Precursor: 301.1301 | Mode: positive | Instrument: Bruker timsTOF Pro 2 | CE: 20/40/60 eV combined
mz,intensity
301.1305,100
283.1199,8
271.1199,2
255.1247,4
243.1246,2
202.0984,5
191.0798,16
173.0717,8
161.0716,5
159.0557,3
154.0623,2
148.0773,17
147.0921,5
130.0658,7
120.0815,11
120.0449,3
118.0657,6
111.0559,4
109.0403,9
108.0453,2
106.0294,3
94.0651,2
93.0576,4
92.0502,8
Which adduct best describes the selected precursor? [M+H]+
MolecularFormula: C15H16N4O3
Resolved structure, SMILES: c1(C)cc(C(=O)NC2CCOC2c2cccnc2)nc(O)n1
What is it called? 2-hydroxy-6-methyl-N-[(2R,3S)-2-(pyridin-3-yl)oxolan-3-yl]pyrimidine-4-carboxamide
